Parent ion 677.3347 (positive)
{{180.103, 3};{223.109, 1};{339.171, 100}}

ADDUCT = [2M+H]+
FORMULA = C20H22N2O3
FRAGMENTS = 339.171 C20H23N2O3+, 180.103 C10H14NO2+
SMILES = c12cc(CCNC(=O)NC3CCc4ccccc43)ccc1OCCO2
NAME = 1-[2-(2,3-dihydro-1,4-benzodioxin-6-yl)ethyl]-3-(2,3-dihydro-1H-inden-1-yl)urea
INSTRUMENT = Bruker timsTOF Pro 2
COLLISION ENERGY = 20 eV
CCS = 258.9
